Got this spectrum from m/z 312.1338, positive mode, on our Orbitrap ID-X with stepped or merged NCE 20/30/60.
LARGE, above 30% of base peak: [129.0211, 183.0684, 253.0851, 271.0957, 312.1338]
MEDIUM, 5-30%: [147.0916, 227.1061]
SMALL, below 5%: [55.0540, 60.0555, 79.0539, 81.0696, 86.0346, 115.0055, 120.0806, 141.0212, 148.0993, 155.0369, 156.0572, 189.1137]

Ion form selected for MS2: [M+H]+. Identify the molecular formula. C12H18ClN7O. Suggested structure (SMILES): NC(N)=NC(=O)c1nc(Cl)c(N2CCCCCC2)nc1N. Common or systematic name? n,n-hexamethyleneamiloride.
